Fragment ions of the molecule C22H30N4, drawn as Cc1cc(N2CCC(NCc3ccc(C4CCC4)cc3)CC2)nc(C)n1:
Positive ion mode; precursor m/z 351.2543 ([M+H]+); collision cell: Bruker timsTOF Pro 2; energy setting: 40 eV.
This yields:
INTENSE [above 30% of base peak]: 323.223
MODERATE [5-30%]: 109.077	117.071	136.088	351.254
FAINT [below 5%]: 145.102	150.103	190.134
Collision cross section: 201.3
